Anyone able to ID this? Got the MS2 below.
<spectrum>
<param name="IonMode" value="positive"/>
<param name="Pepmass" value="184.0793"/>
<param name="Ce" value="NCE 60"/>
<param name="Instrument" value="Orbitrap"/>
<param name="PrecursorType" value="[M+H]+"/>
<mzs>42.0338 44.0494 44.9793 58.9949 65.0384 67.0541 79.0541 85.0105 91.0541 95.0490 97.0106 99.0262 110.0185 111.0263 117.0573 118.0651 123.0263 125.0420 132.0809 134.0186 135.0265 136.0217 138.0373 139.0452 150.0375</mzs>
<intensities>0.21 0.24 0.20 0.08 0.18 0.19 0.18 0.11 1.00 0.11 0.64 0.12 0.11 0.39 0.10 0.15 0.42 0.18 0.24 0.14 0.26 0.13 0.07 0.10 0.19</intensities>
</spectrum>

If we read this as [M+H]+, the neutral should be 184.0793 - 1.0073 = 183.0720 Da.
Within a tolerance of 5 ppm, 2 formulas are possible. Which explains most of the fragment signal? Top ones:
C9H13NOS +1.3 ppm, 100%
C6H14FNO2S -4.9 ppm, 13%
With C9H13NOS, the peak at m/z 123.0263 becomes C7H7S+; with C6H14FNO2S it stays unassigned.
Note: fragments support C9H13NOS best. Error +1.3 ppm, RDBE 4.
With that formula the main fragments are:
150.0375 C8H8NS+, loss of CH6O
135.0265 C8H7S+, loss of CH7NO
123.0263 C7H7S+, loss of C2H7NO
111.0263 C6H7S+, loss of C3H7NO
97.0106 C5H5S+, loss of C4H9NO
44.0494 C2H6N+, loss of C7H8OS
42.0338 C2H4N+, loss of C7H10OS
The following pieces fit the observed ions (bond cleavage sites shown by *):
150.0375 *Cc1ccsc1C(*)CNC
111.0263 *CCc1ccsc1*
97.0106 *Cc1ccsc1*
This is Ulotaront (C9H13NOS): CNCC1OCCc2ccsc21
Without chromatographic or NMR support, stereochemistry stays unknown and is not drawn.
